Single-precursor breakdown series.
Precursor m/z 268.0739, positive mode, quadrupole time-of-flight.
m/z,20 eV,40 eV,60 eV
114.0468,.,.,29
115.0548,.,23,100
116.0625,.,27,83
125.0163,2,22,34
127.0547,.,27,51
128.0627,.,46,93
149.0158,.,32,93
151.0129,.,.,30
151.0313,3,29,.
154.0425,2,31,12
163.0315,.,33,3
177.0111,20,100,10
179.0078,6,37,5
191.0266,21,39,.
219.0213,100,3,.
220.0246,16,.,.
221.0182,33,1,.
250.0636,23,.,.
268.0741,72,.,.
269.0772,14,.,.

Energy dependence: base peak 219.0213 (C12H8ClO2+) at low CE -> 115.0548 (C9H7+) at high CE.
- The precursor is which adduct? [M+H]+
- Annotate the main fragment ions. 250.0636 C13H13ClNO2+, 219.0213 C12H8ClO2+, 191.0266 C11H8ClO+, 177.0111 C10H6ClO+, 163.0315 C10H8Cl+, 154.0425 C8H9ClN+, 151.0313 C9H8Cl+, 149.0158 C9H6Cl+
- What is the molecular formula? C13H14ClNO3
- Output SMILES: c1(C2C(C(=O)O)CCC(=O)N2C)cccc(Cl)c1
